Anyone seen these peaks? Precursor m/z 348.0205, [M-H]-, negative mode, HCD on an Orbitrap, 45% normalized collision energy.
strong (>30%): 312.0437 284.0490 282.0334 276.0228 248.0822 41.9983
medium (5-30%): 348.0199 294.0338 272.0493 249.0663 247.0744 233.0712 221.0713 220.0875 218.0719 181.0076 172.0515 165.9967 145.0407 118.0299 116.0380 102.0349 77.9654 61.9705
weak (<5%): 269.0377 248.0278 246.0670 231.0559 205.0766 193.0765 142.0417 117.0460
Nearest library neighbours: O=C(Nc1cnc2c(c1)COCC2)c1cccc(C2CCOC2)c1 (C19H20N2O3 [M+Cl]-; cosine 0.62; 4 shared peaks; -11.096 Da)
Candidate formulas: C9H13ClN7O2PS (+0.1 ppm), C11H10F3N5OS2 (-0.3 ppm), C15H12ClN3O3S (-2.9 ppm), C8H11F4N5O2S2 (-3.6 ppm), C14H4FN9S (-4.8 ppm); 57 CHNOPSFCl formulas within 5 ppm
Neutral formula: C15H12ClN3O3S
Fragmentation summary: 312.0437 C15H10N3O3S-, 282.0334 C14H8N3O2S-, 248.0822 C15H10N3O-
Do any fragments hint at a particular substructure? 41.9983 = cyanate
Deduced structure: O=C(CCl)Nc1cccc(NC2=NS(=O)(=O)c3ccccc32)c1
